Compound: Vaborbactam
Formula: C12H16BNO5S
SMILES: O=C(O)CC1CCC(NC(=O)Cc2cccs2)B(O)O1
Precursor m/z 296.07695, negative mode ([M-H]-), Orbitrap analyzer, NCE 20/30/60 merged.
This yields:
41.99812   4 / 42.99927   42 / 111.06189   3 / 122.00665   3 / 122.99069   4 / 172.07817   6 / 178.01344   6 / 179.02124   4 / 234.07581   100 / 252.08651   6 / 278.06546   42 / 296.07589   74
